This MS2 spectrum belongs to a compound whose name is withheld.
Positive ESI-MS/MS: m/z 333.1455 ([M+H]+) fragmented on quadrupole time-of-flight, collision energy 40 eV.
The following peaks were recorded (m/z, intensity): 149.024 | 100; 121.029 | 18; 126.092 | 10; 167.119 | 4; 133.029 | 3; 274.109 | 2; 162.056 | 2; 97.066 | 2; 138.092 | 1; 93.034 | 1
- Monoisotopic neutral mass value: 332.1372
- Which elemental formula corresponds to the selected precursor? C17H21N2O5+
- List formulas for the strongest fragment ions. 167.119 C9H15N2O+; 149.024 C8H5O3+; 126.092 C7H12NO+; 121.029 C7H5O2+
- What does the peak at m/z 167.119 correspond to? C9H15N2O+
- The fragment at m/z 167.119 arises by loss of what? C8H6O4
- Molecular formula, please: C17H20N2O5
- Rings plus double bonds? 9
- Identify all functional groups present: carboxylic acid; amide; benzene ring; pyrrolidine
- Structure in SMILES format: CNC(=O)C12CCOCC1CN(C(=O)c1cccc(C(=O)O)c1)C2
- What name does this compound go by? 3-[(3aR,7aR)-7a-(methylcarbamoyl)-octahydropyrano[3,4-c]pyrrole-2-carbonyl]benzoic acid
